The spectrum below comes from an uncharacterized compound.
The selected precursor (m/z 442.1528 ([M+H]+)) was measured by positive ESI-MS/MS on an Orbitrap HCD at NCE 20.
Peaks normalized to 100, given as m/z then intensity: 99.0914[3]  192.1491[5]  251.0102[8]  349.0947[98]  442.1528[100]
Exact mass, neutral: 441.1455. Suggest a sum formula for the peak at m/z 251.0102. C12H8ClO4+. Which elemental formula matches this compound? C23H24ClN3O4. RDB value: 13. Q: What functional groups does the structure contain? amide, phenol, tertiary amine, benzene ring, pyridine, piperazine, aryl chloride. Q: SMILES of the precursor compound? c12cc(O)c(Cl)cc1c(C)c(CC(=O)N1CCN(CCc3ccccn3)CC1)c(=O)o2.
